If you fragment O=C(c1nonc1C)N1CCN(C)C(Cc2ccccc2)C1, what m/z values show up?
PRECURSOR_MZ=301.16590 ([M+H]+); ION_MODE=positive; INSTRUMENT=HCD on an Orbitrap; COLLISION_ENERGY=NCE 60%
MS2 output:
# Major
117.06975 / 152.08184 / 91.05399 / 58.06492 / 111.05513
# Moderate
115.05410 / 97.07582 / 127.05009 / 98.08364 / 67.02883 / 113.07076 / 42.03372 / 213.10290 / 83.06010 / 56.04928
# Minor
70.02849 / 85.07581 / 44.04936 / 124.08670 / 244.14488
